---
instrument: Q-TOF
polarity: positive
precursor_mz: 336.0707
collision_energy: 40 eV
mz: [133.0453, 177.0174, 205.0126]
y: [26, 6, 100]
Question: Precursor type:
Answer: [M+H]+
Question: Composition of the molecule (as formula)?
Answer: C16H14FNO4S
Question: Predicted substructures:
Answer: carboxylic acid; amide; benzene ring; morpholine; thiophene; aryl fluoride
Question: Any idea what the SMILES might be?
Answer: O=C(O)C1COCCN1C(=O)c1ccc(-c2ccc(F)cc2)s1
